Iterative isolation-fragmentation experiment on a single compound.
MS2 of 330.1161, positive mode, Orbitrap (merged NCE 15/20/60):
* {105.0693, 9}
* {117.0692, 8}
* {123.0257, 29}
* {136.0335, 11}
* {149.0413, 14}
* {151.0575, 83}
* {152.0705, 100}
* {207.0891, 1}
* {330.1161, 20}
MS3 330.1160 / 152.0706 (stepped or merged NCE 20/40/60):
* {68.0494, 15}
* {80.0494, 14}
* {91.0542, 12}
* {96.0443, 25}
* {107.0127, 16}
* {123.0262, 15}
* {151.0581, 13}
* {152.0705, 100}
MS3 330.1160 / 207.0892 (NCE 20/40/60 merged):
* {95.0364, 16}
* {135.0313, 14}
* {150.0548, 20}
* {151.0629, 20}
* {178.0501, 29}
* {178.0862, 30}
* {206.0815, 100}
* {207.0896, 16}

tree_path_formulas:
C18H20NO3S+, minus C10H10OS gives C8H10NO2+
C18H20NO3S+, minus C7H7S gives C11H13NO3+
{"adduct": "[M+H]+", "formula": "C18H19NO3S", "smiles": "Cc1ccc(SC(C)C(=O)Nc2ccc3c(c2)OCCO3)cc1"}
